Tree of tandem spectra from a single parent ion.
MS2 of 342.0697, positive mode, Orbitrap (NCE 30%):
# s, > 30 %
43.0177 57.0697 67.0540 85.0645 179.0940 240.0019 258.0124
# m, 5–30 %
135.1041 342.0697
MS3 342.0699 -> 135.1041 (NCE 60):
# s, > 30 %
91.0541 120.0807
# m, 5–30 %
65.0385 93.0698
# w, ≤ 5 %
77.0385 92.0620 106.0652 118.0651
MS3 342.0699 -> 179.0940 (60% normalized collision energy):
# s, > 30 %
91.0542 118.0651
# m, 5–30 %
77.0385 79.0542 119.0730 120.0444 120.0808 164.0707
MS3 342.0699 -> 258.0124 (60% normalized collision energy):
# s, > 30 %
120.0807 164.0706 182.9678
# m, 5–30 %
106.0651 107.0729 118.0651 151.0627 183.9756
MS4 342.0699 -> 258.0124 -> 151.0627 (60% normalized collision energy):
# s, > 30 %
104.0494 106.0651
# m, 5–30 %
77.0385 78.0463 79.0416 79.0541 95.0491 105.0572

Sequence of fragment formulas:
C15H21BrNO3+ -(C6H8BrO3)-> C9H13N+
C15H21BrNO3+ -(C5H8BrO)-> C10H13NO2+
C15H21BrNO3+ -(C5H8O)-> C10H13BrNO2+
{"adduct": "[M+H]+", "formula": "C15H20BrNO3", "smiles": "CCN(c1cc(Br)cc(C(=O)O)c1C)C1CCOCC1"}
